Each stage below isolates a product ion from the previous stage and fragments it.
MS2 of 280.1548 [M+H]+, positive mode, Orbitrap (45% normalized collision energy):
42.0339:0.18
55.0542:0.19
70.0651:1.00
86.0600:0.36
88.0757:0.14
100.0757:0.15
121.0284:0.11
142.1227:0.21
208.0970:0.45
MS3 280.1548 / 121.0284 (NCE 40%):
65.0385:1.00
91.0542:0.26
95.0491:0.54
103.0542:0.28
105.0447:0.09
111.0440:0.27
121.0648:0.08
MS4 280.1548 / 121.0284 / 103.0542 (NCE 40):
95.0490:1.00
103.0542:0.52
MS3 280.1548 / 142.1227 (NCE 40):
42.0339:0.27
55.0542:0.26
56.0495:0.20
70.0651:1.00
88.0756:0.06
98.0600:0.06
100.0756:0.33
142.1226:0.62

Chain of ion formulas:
C15H22NO4+, minus C8H17NO2 gives C7H5O2+
C15H22NO4+, minus C7H6O3 gives C8H16NO+
{"formula": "C15H21NO4", "smiles": "CCC1COCCN1CCOc1cccc(C(=O)O)c1"}
